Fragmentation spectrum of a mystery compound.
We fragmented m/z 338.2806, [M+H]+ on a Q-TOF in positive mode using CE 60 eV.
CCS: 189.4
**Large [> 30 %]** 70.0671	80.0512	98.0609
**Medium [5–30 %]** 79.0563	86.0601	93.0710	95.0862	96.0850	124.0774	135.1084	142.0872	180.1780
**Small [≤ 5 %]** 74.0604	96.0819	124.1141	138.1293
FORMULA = C19H35N3O2
SMILES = O=C1CCCN1CC(O)CN1CCC(CCCN2CCCC2)CC1
